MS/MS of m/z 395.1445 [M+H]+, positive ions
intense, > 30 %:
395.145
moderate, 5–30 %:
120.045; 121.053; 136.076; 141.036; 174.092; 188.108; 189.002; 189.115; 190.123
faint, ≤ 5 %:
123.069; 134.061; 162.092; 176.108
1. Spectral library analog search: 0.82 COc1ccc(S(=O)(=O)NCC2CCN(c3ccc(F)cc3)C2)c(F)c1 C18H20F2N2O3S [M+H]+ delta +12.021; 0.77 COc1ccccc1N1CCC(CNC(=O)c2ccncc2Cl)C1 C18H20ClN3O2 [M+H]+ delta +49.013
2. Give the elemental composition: C19H23FN2O4S
3. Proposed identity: 2-fluoro-4-methoxy-N-{[1-(2-methoxyphenyl)pyrrolidin-3-yl]methyl}benzene-1-sulfonamide
4. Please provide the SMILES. COc1ccc(S(=O)(=O)NCC2CCN(c3ccccc3OC)C2)c(F)c1
5. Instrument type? Bruker timsTOF Pro 2
6. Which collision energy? 20/40/60 eV combined
7. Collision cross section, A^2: 193.3
